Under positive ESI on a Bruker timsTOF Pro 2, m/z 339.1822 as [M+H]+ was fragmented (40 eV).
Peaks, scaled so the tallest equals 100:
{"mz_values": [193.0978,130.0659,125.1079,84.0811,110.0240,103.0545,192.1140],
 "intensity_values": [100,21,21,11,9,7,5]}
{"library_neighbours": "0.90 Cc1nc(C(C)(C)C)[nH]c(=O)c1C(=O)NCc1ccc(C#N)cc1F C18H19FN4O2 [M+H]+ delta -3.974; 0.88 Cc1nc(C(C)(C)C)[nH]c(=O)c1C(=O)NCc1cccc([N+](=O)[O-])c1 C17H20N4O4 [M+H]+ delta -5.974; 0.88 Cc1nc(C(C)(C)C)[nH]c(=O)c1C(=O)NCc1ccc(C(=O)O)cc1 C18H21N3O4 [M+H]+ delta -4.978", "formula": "C19H22N4O2", "fragments": "193.0978 C10H13N2O2+, 192.1140 C10H14N3O+, 130.0659 C9H8N+, 125.1079 C7H13N2+, 103.0545 C8H7+", "rdbe": "11", "name": "2-tert-butyl-N-[1-(3-cyanophenyl)ethyl]-4-methyl-6-oxo-1,6-dihydropyrimidine-5-carboxamide", "smiles": "Cc1nc(C(C)(C)C)[nH]c(=O)c1C(=O)NC(C)c1cccc(C#N)c1"}
